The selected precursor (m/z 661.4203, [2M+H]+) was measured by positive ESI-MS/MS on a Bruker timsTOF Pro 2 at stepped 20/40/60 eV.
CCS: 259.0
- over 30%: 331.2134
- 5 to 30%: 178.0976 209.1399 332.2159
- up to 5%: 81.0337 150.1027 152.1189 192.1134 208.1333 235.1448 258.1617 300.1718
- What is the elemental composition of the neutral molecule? C18H26N4O2
- Assign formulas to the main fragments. 331.2134 C18H27N4O2+, 209.1399 C10H17N4O+, 178.0976 C9H12N3O+
- Structure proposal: Cc1c(C2C(NC(C)CCc3ccco3)CC(=O)N2C)cnn1C
